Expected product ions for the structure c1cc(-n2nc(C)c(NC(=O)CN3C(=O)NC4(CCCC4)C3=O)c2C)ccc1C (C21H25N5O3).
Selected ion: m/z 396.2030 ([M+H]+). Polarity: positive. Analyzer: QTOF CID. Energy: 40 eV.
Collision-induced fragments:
139.087	100	C7H11N2O+
202.135	64	C12H16N3+
396.204	30	C21H26N5O3+
167.082	21	C8H11N2O2+
185.108	18	C12H13N2+
224.119	13	C14H14N3+
95.061	11	C5H7N2+
378.193	9	C21H24N5O2+
